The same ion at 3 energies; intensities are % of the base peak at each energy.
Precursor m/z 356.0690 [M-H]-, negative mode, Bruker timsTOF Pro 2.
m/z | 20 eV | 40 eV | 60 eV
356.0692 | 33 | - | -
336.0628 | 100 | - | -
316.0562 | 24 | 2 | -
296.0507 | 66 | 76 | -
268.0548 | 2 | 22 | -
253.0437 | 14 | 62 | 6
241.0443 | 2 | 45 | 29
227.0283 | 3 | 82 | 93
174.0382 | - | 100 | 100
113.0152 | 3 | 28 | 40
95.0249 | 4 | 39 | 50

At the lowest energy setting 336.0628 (C15H12F2N3O2S-) is the base peak; at the highest, 174.0382 (C10H8NS-) is.
{"formula": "C15H14F3N3O2S", "smiles": "N(CC(F)(F)F)C(=O)CNC(=O)c1ccc(-c2cccs2)nc1C", "name": "2-{[2-methyl-6-(thiophen-2-yl)pyridin-3-yl]formamido}-N-(2,2,2-trifluoroethyl)acetamide"}
